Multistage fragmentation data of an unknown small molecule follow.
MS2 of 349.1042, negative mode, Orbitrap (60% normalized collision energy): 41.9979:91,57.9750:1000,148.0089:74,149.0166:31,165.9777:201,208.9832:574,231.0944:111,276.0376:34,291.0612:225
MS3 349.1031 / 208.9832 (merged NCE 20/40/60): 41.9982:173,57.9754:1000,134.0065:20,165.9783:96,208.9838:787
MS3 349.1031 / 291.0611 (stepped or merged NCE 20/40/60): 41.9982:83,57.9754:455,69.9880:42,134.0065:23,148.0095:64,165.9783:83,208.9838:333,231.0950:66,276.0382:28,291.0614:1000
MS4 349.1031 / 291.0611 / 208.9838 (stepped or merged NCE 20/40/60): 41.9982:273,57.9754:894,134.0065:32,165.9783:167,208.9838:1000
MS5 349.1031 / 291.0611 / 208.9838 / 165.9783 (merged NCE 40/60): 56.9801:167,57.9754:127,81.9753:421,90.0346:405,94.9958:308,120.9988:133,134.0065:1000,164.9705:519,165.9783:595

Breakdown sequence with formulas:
C17H21N2O2S2-, minus C9H16O gives C8H5N2OS2-
Adduct	[M-H]-
Formula	C17H22N2O2S2
Smiles	c1(=O)c2c3c(sc2[nH]c(=S)n1C1CCCCC1)COC(C)(C)C3
Name	3-cyclohexyl-6,6-dimethyl-2-thioxo-1,2,3,5,6,8-hexahydro-4H-pyrano[4',3':4,5]thieno[2,3-d]pyrimidin-4-one
